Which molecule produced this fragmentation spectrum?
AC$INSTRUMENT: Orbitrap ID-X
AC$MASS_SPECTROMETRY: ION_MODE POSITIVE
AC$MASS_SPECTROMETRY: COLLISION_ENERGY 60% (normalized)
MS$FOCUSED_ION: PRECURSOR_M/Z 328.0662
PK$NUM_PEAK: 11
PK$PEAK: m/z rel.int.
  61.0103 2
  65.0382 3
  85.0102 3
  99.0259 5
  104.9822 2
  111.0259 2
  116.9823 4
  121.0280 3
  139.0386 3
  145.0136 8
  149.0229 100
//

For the [M+H]+ case the neutral comes to 328.0662 - 1.0073 = 327.0589 Da.
Within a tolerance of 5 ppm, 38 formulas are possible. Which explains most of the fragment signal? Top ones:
C14H17NO4S2 -3.0 ppm, 100%
C12H11F2N5O2S -3.8 ppm, 90%
C12H16F3NO2S2 +4.5 ppm, 100%
Coverage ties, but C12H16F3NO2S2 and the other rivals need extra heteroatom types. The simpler C14H17NO4S2 is right (-3.0 ppm; RDBE 7).
Subformula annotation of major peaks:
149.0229 C8H5O3+, loss of C6H13NOS2
145.0136 C6H9S2+, loss of C8H9NO4
121.0280 C7H5O2+, loss of C7H13NO2S2
116.9823 C4H5S2+, loss of C10H13NO4
99.0259 C5H7S+, loss of C9H11NO4S
85.0102 C4H5S+, loss of C10H13NO4S
Fragment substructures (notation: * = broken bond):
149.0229 *C(=O)c1ccc2c(c1)OCO2
145.0136 *CC1(*)CSCCSC1
121.0280 *c1ccc2c(c1)OCO2
116.9823 *CSCCSC*
We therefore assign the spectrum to O=C(NCC1(O)CSCCSC1)c1ccc2c(c1)OCO2, a compound of formula C14H17NO4S2.
